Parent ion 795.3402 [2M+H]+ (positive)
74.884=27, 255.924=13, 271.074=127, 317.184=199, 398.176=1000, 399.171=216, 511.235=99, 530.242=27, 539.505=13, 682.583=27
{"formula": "C18H27N3O5S", "fragments": "271.074 C11H15N2O4S+", "rdbe": "7", "smiles": "Cc1oc(S(N)(=O)=O)cc1C(=O)N1CCC(C(=O)N2CCCC(C)C2)CC1", "instrument": "Bruker timsTOF Pro 2", "collision_energy": "stepped 20/40/60 eV", "ccs": "279.6"}
